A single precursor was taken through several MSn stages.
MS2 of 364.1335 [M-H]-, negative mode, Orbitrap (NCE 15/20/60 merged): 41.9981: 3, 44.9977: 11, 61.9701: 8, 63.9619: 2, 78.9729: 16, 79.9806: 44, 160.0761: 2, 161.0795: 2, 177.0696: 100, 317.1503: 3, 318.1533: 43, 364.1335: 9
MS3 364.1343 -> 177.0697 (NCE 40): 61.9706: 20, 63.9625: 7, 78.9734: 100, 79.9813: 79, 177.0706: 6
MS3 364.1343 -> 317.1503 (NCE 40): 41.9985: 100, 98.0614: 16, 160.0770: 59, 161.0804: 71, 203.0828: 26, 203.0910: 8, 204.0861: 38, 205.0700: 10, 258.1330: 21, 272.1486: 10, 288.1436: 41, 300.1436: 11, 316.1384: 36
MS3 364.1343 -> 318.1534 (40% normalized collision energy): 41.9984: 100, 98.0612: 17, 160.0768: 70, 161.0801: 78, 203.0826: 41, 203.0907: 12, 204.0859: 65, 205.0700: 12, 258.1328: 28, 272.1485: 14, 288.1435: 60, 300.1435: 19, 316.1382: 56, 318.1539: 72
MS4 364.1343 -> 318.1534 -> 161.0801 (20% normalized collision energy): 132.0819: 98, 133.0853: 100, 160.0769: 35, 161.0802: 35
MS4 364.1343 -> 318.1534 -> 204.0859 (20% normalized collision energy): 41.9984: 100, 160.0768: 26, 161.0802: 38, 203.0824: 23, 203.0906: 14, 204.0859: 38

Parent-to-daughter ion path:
C17H22N3O4S- -(C11H9NO2)-> C6H13N2O2S-
C17H22N3O4S- -(HNS)-> C17H21N2O4-
FORMULA	C17H23N3O4S
SMILES	Cc1oc2ccccc2c1CNC(=O)N1CCC(CS(N)(=O)=O)CC1
